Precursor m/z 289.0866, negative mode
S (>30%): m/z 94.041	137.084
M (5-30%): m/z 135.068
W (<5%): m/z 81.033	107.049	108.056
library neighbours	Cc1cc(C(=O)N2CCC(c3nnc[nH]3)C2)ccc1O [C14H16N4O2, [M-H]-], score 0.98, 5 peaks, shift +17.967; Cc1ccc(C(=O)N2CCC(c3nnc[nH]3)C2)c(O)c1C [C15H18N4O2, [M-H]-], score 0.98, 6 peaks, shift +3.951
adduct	[M-H]-
candidate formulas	C14H15ClN4O (+1.5 ppm), C10H16FN4O3P (-1.8 ppm), C11H21ClF2O2S (+6.9 ppm), C17H13F3O (+7.0 ppm); 50 CHNOPSFCl formulas within 10 ppm
formula	C14H15ClN4O
precursor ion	C14H14ClN4O-
fragments	137.084 C6H9N4-, 135.068 C6H7N4-, 94.041 C4H4N3-
name	2-(4-chlorophenyl)-1-[3-(4H-1,2,4-triazol-3-yl)pyrrolidin-1-yl]ethan-1-one
smiles	O=C(Cc1ccc(Cl)cc1)N1CCC(c2nnc[nH]2)C1
instrument	Bruker timsTOF Pro 2
collision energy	60 eV
ccs	170.8
